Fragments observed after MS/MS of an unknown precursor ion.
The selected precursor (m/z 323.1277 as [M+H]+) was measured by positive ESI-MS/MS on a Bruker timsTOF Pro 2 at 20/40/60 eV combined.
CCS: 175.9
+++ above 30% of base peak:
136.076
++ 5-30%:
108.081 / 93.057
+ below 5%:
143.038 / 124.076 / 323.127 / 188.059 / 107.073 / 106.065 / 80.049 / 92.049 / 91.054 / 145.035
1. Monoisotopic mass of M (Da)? 322.1197
2. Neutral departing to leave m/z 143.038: C9H12N2O2
3. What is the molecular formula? C15H19ClN4O2
4. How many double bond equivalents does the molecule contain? 8
5. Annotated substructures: amide; pyridine; pyrazole; aryl chloride
6. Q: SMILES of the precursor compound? Cc1cc(C)c(CNC(=O)Cn2nc(C)c(Cl)c2C)c(=O)[nH]1
7. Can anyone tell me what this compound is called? 2-(4-chloro-3,5-dimethyl-1H-pyrazol-1-yl)-N-[(4,6-dimethyl-2-oxo-1,2-dihydropyridin-3-yl)methyl]acetamide
